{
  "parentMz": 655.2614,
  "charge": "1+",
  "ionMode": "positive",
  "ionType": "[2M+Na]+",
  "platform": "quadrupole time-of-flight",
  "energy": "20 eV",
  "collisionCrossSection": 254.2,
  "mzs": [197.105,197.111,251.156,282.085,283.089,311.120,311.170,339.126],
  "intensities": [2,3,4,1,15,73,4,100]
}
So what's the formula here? C16H20N4OS
Precursor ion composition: C32H40N8NaO2S2+
Groups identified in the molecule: amide, aniline nitrogen, benzene ring
Structure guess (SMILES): CCc1nnsc1C(=O)N1c2ccccc2N(C)CCC1C
